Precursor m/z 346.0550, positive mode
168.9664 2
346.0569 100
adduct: [M+H]+
neutral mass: 345.0477
formula: C16H16BrN3O
smiles: Cc1nc(C)c2c(n1)N(Cc1ccc(Br)cc1)C(=O)CC2
instrument: Orbitrap ID-X
collision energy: 20% (normalized)
